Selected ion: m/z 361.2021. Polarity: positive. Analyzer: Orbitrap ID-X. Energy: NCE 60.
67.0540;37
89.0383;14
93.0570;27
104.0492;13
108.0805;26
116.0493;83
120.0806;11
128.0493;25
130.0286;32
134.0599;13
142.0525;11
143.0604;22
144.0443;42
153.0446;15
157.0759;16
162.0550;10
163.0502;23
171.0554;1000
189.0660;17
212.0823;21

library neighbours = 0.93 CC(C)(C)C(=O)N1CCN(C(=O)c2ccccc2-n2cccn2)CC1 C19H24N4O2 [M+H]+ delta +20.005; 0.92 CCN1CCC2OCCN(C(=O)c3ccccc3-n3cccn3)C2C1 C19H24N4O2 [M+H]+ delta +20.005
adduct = [M+H]+
neutral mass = 360.1950
candidate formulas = C22H24N4O (-0.5 ppm), C16H31F3O3S (+0.6 ppm), C19H33FOS2 (-2.4 ppm), C12H30FN4O5P (+2.9 ppm); 25 CHNOPSFCl formulas within 5 ppm
formula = C22H24N4O
name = N-methyl-N-phenyl-1-(1-phenyl-1H-pyrazole-5-carbonyl)piperidin-4-amine
smiles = CN(c1ccccc1)C1CCN(C(=O)c2ccnn2-c2ccccc2)CC1
